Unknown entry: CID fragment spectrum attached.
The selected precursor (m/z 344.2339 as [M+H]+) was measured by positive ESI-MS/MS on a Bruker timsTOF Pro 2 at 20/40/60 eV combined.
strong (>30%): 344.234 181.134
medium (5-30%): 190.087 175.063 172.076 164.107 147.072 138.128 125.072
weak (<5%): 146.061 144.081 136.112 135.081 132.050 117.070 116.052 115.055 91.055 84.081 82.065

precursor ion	C20H30N3O2+
diagnostic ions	84.081 = tetrahydropyridinium (piperidine type)
formula	C20H29N3O2
rdbe	8
name	7-methoxy-N-[1-(2-methylprop-2-en-1-yl)piperidin-4-yl]-1,2,3,4-tetrahydroisoquinoline-2-carboxamide
smiles	C=C(C)CN1CCC(NC(=O)N2CCc3ccc(OC)cc3C2)CC1
